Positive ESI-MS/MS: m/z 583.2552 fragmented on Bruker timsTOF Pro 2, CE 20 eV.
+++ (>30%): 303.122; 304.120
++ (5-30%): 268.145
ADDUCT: [2M+Na]+
FORMULA: C16H16N4O
